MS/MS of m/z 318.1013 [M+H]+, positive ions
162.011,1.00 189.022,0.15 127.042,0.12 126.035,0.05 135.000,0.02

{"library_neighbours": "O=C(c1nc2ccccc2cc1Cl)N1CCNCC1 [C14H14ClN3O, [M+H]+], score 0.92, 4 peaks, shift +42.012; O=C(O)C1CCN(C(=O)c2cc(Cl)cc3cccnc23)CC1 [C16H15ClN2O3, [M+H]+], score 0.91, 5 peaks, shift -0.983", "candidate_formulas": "C12H17FN3O4P (-0.1 ppm), C8H18Cl2FN7O (+2.0 ppm), C14H21ClNO3P (-2.3 ppm), C16H16ClN3O2 (+2.9 ppm), C11H18F3NO4S (+10.0 ppm); 55 CHNOPSFCl formulas within 10 ppm", "formula": "C16H16ClN3O2", "precursor_ion": "C16H17ClN3O2+", "fragments": "189.022 C10H6ClN2+; 162.011 C9H5ClN+; 127.042 C9H5N+", "smiles": "CC1CC(=O)NCCN1C(=O)c1ccc2ccc(Cl)cc2n1", "instrument": "Bruker timsTOF Pro 2", "collision_energy": "60 eV", "ccs": "169.0"}
